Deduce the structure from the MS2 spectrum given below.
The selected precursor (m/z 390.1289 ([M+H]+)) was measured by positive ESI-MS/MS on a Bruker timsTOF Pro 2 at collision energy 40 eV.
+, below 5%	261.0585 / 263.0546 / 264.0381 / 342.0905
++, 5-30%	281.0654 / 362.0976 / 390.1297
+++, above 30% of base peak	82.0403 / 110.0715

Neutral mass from [M+H]+: 390.1289 - 1.0073 = 389.1216 Da.
formula_candidates=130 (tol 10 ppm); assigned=C17H14F3N7O; error=+1.1 ppm; rdbe=13
Can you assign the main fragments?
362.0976 C15H11F3N7O+, loss of ethylene (C2H4)
281.0654 C12H8F3N4O+, loss of C5H7N3
110.0715 C5H8N3+, loss of C12H7F3N4O
82.0403 C3H4N3+, loss of C14H11F3N4O
Fragment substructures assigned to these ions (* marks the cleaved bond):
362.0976 *n1ncnc1Cn1cnc2c(cnn2-c2cccc(C(F)(F)F)c2)c1=O
281.0654 *n1cnc2c(cnn2-c2cccc(C(F)(F)F)c2)c1=O
110.0715 *Cc1ncnn1CC
Conclusion: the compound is c1(C(F)(F)F)cccc(-n2ncc3c(=O)n(Cc4ncnn4CC)cnc32)c1, formula C17H14F3N7O.
